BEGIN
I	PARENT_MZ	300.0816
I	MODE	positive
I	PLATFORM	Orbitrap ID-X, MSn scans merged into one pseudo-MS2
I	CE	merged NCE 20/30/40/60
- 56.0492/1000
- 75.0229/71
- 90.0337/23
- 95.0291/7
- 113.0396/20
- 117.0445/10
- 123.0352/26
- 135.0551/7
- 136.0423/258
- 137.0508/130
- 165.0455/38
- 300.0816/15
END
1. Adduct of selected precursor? [M+H]+
2. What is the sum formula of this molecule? C12H14FN3O3S
3. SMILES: c1(-c2ccccc2F)noc(C(N)CCS(C)(=O)=O)n1
